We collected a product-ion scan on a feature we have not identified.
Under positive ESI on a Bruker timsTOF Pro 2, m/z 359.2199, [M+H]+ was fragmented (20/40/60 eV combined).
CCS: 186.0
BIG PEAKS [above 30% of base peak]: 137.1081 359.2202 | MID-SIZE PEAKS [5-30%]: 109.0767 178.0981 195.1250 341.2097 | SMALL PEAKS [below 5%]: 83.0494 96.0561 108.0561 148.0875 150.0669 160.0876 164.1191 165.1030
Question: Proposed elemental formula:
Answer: C18H26N6O2
Question: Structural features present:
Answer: amide; pyrazole; pyrimidine
Question: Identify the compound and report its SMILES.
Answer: CCn1nc(C)c(CC(=O)NC2CCOCC2Nc2ccncn2)c1C
